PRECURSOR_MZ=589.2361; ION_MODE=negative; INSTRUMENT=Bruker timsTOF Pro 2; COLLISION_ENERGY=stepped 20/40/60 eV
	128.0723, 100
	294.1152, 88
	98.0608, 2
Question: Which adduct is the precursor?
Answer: [2M-H]-
Question: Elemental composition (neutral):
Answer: C15H18FNO4
Question: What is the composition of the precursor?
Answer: C30H35F2N2O8-
Question: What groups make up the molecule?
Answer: carboxylic acid, amide, benzene ring, aryl fluoride
Question: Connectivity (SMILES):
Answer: O=C(NCC(C(=O)O)c1ccc(F)cc1)C1CCOCC1
